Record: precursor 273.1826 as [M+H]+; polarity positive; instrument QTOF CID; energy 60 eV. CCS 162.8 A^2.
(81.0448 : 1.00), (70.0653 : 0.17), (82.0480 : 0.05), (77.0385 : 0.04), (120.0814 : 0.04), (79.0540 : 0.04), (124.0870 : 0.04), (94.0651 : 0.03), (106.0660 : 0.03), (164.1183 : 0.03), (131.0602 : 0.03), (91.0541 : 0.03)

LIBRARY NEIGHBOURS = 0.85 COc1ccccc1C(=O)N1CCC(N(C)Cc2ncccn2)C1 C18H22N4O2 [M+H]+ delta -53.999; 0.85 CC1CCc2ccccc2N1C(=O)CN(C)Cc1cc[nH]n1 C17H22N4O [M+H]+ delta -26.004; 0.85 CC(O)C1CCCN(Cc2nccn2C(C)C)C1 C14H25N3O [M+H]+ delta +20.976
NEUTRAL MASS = 272.1749
CANDIDATE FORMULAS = C14H20N6 (+1.4 ppm), C8H22F2N6O2 (-7.0 ppm), C18H24O2 (-8.5 ppm); 8 CHNOPSFCl formulas within 10 ppm
FORMULA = C14H20N6
SMILES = CN(C)c1ccc(C2CCCN2Cc2cc[nH]n2)nn1
NAME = N,N-dimethyl-6-{1-[(1H-pyrazol-3-yl)methyl]pyrrolidin-2-yl}pyridazin-3-amine
